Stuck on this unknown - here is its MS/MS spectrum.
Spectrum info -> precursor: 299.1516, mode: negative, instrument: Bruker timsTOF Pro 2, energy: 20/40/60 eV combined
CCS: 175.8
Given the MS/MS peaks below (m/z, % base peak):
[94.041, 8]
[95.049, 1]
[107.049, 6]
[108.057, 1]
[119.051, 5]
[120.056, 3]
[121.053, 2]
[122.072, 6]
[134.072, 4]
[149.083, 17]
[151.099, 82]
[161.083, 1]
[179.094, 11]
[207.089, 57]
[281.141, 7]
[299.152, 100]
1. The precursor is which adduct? [M-H]-
2. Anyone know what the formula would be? C16H20N4O2
3. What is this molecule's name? (2S)-2-hydroxy-3-phenyl-1-[4-(4H-1,2,4-triazol-3-yl)piperidin-1-yl]propan-1-one
4. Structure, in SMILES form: O=C(C(O)Cc1ccccc1)N1CCC(c2nnc[nH]2)CC1
